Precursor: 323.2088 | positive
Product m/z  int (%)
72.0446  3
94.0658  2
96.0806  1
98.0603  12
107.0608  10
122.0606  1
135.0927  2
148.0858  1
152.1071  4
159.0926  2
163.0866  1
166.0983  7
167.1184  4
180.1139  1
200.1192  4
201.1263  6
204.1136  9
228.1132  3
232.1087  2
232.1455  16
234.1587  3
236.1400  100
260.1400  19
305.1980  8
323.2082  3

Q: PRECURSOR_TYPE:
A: [M+H]+
Q: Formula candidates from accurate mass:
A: C16H26N4O3 (+3.2 ppm), C11H27ClN8O (+5.9 ppm), C21H26N2O (-9.3 ppm); 17 CHNOPSFCl formulas within 10 ppm
Q: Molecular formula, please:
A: C16H26N4O3
Q: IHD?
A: 6
Q: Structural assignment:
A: C1CCC(O)(CC(=O)N(C)C)CN1c1cc(C)nc(COC)n1
Q: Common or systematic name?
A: 2-{3-hydroxy-1-[2-(methoxymethyl)-6-methylpyrimidin-4-yl]piperidin-3-yl}-N,N-dimethylacetamide
Q: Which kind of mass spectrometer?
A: Bruker timsTOF Pro 2
Q: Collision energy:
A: 40 eV
Q: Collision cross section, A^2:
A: 179.6
